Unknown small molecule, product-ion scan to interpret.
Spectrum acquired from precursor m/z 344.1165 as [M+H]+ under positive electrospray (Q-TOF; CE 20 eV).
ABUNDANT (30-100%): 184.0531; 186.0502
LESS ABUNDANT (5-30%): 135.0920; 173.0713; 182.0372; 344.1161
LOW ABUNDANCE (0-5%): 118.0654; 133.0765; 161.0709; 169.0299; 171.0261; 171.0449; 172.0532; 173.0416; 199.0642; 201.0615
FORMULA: C18H18ClN3O2
GROUPS: methoxy, aniline nitrogen, benzene ring, aryl chloride
SMILES: COc1cc(Cl)c(C)cc1NCc1nc(-c2ccccc2C)no1
